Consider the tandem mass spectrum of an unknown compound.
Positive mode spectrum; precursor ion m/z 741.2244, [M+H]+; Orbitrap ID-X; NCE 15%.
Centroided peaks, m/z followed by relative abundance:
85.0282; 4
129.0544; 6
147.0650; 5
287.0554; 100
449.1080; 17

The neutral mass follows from [M+H]+ as 741.2244 - 1.0073 = 740.2171 Da.
Mass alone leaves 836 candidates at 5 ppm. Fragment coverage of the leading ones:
C26H40N6O17S +0.1 ppm, 100%
C47H28N6O4 -0.1 ppm, 100%
C34H44O14S2 -0.2 ppm, 100%
C33H40O19 +1.0 ppm, 100%
Candidate C33H40O19 preferred (+1.0 ppm, RDBE 14); candidates such as C47H28N6O4 achieve the same coverage only with more heteroatom kinds.
Assigned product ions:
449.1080 C21H21O11+, loss of C12H20O8
287.0554 C15H11O6+, loss of C18H30O13
147.0650 C6H11O4+, loss of C27H30O15
129.0544 C6H9O3+, loss of C27H32O16
85.0282 C4H5O2+, loss of C29H36O17
Natural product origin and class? Shikimates and Phenylpropanoids / Flavonoids
Spectrum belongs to Clitorin (C33H40O19); structure given as CC1OC(OCC2OC(Oc3c(-c4ccc(O)cc4)oc4cc(O)cc(O)c4c3=O)C(OC3OC(C)C(O)C(O)C3O)C(O)C2O)C(O)C(O)C1O.
